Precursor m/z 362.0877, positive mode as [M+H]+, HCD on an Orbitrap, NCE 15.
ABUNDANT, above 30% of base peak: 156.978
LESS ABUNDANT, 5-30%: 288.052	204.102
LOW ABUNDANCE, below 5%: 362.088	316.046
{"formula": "C18H19NO3S2", "smiles": "CCOC(=O)C1Cc2ccccc2CN1C(=O)c1ccc(SC)s1"}
